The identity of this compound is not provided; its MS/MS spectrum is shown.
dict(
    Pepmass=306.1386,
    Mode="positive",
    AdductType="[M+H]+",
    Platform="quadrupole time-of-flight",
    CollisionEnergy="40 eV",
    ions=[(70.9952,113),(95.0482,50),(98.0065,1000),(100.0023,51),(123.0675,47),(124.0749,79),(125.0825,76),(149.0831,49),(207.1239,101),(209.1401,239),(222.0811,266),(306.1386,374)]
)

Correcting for [M+H]+, the parent compound comes out at 306.1386 - 1.0073 = 305.1313 Da.
The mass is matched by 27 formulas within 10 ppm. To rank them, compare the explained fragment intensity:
C11H17F2N5O3 +4.5 ppm, 100%
C13H23NO5S +5.3 ppm, 100%
C14H19N5OS +1.0 ppm, 98%
C14H24FNOS2 +9.8 ppm, 98%
On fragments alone C14H19N5OS and C11H17F2N5O3 are a draw. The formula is C14H19N5OS (+1.0 ppm, RDBE 8).
My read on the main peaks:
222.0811 C9H12N5S+, loss of C5H8O
209.1401 C10H17N4O+, loss of C4H3NS
207.1239 C10H15N4O+, loss of C4H5NS
149.0831 C7H9N4+, loss of C7H11NOS
125.0825 C5H9N4+, loss of C9H11NOS
123.0675 C5H7N4+, loss of C9H13NOS
98.0065 C4H4NS+, loss of C10H16N4O
Proposed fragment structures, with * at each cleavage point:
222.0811 *Nc1ccnc(N(C)Cc2cscn2)n1
209.1401 *N(C)c1nccc(NC2CCCOC2)n1
207.1239 *N(C)c1nccc(NC2CCCOC2)n1
125.0825 *Nc1ccnc(N(*)C)n1
The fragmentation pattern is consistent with CN(Cc1cscn1)c1nccc(NC2CCCOC2)n1, formula C14H19N5OS.
